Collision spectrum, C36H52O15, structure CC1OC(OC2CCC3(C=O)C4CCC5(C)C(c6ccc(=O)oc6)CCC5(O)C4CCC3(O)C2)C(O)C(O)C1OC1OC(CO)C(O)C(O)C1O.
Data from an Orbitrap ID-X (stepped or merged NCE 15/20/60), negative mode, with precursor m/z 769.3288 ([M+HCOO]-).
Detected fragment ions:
High [>30%]: 59.013 [C2H3O2-] / 71.013 [C3H3O2-] / 73.029 [C3H5O2-] / 85.029 [C4H5O2-] / 101.024 [C4H5O3-] / 113.024 [C5H5O3-] / 161.045 [C6H9O5-] / 723.322 [C36H51O15-]
Mid [5-30%]: 89.024 [C3H5O3-] / 131.035 [C5H7O4-] / 145.050 [C6H9O4-] / 179.056 [C6H11O6-]
